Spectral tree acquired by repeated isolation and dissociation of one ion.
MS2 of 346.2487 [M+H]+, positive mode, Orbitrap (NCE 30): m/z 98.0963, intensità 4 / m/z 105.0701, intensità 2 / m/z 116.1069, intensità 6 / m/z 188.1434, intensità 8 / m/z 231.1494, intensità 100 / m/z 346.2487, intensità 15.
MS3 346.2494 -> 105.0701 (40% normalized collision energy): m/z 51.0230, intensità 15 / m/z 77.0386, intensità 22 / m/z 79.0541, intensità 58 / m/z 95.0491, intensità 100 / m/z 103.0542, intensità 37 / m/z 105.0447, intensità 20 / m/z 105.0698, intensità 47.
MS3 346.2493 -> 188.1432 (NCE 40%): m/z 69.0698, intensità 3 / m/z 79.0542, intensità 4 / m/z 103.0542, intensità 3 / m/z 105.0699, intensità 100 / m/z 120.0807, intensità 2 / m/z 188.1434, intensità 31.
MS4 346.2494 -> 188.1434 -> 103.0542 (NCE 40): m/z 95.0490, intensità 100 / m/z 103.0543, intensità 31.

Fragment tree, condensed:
C20H32N3O2+ -(C12H23N3O2)-> C8H9+
C20H32N3O2+ -(C7H14N2O2)-> C13H18N+ -(C5H11N)-> C8H7+
1. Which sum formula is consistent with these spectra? C20H31N3O2
2. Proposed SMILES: OC1(C)CCCN(C(=O)NC2CCN(CCc3ccccc3)CC2)C1
